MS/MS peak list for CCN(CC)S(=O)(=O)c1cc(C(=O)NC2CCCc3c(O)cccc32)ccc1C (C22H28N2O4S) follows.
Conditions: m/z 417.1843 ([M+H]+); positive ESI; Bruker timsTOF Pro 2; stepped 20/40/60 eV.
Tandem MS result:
72.081,4 [C4H10N+]; 91.055,8 [C7H7+]; 107.050,10 [C7H7O+]; 119.086,8 [C9H11+]; 132.058,5 [C9H8O+]; 134.061,3 [C8H8NO+]; 147.081,100 [C10H11O+]; 271.112,33; 273.110,2
Collision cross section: 205.1
